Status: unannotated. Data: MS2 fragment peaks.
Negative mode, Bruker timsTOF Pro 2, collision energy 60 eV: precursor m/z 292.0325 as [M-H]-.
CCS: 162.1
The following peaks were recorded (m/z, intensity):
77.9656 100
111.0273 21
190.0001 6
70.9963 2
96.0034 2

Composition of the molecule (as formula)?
C10H15NO5S2
Which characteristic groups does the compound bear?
carboxylic acid, alcohol, sulfonamide, thiophene
In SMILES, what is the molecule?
Cc1cc(S(=O)(=O)NCC(C)(O)C(=O)O)sc1C
Title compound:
3-(4,5-dimethylthiophene-2-sulfonamido)-2-hydroxy-2-methylpropanoic acid
